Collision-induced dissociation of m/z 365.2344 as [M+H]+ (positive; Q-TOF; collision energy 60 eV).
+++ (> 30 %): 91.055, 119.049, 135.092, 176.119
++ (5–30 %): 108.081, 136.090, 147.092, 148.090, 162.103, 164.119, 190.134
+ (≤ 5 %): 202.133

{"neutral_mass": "364.2263", "precursor_ion": "C22H29N4O+", "fragments": "190.134 C11H16N3+; 176.119 C10H14N3+; 164.119 C9H14N3+; 162.103 C9H12N3+; 135.092 C8H11N2+; 119.049 C8H7O+; 108.081 C7H10N+; 91.055 C7H7+", "formula": "C22H28N4O", "smiles": "Cc1nc2c(c(N3CCC(NC(=O)c4ccccc4C)CC3)n1)CCCC2"}
